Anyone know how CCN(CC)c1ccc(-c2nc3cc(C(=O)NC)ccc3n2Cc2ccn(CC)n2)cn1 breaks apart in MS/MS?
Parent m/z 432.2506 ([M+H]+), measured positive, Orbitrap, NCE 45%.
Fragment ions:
MZ: 81.0445 109.0758 293.1408
height: 14 100 3
annotation: [C4H5N2+] [C6H9N2+] [C17H17N4O+]
